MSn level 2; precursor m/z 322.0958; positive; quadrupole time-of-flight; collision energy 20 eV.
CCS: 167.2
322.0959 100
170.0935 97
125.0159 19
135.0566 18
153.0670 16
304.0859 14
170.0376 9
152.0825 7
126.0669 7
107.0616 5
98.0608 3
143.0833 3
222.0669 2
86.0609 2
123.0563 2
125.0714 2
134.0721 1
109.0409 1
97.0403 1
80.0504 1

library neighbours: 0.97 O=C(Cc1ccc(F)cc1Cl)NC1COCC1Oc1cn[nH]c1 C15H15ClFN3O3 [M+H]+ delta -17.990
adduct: [M+H]+
formula: C15H16ClN3O3
fragments: 304.0859 C15H15ClN3O2+, 170.0935 C7H12N3O2+, 170.0376 C8H9ClNO+, 152.0825 C7H10N3O+, 126.0669 C5H8N3O+, 125.0159 C7H6Cl+
neutral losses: H2O (water) to 304.0859
groups: amide, benzene ring, pyrazole, aryl chloride
smiles: O=C(Cc1cccc(Cl)c1)NC1COCC1Oc1cn[nH]c1
name: 2-(3-chlorophenyl)-N-[(3S,4S)-4-(1H-pyrazol-4-yloxy)oxolan-3-yl]acetamide
